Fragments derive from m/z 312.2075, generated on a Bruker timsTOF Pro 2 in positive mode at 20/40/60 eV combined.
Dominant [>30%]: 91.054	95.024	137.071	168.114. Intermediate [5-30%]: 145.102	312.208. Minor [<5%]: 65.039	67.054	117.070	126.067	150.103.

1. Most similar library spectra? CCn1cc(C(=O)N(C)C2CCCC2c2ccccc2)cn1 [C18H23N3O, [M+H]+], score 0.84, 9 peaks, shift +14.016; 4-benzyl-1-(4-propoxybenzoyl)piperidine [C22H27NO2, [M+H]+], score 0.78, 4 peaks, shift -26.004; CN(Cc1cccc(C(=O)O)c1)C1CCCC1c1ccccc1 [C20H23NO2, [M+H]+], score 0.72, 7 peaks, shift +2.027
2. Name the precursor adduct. [M+H]+
3. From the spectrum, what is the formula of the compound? C19H25N3O
4. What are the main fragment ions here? 168.114 C8H14N3O+; 145.102 C11H13+; 137.071 C7H9N2O+; 95.024 C4H3N2O+; 91.054 C7H7+
5. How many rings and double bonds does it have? 9
6. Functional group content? amide; benzene ring; pyrazole
7. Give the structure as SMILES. CC(C)n1ccc(C(=O)N(C)C2CCCC2c2ccccc2)n1
8. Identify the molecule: N-methyl-N-(2-phenylcyclopentyl)-1-(propan-2-yl)-1H-pyrazole-3-carboxamide
